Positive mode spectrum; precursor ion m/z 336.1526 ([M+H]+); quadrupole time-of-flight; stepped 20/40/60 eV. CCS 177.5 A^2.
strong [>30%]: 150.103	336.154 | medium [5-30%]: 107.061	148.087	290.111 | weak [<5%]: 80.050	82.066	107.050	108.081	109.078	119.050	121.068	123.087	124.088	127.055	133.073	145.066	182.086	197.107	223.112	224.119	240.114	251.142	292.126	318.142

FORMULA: C17H19F2N3O2
SMILES: Cc1cnc(N2CCOC(c3ccc(OC(F)F)cc3)C2)nc1C
